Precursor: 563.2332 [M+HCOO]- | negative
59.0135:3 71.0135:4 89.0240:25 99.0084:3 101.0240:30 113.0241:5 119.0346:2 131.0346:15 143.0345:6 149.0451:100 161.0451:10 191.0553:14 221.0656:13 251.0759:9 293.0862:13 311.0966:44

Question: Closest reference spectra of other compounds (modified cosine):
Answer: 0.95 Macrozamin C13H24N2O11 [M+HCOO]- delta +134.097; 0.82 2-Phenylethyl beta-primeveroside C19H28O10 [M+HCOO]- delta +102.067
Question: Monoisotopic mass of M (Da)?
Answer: 518.2363
Question: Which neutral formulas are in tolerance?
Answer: C21H38N6O5S2 (+0.9 ppm), C26H32F2N4O5 (+1.8 ppm), C24H38O12 (-2.6 ppm); 153 CHNOPSFCl formulas within 5 ppm
Question: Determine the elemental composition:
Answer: C24H38O12
Question: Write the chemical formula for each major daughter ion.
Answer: 311.0966 C11H19O10-, 149.0451 C5H9O5-, 101.0240 C4H5O3-
Question: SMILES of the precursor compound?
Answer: CC(=O)C=C=C1C(C)(C)CC(O)CC1(C)OC1OC(COC2OCC(O)(CO)C2O)C(O)C(O)C1O
Question: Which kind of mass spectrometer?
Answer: Orbitrap ID-X
Question: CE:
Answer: 20% (normalized)
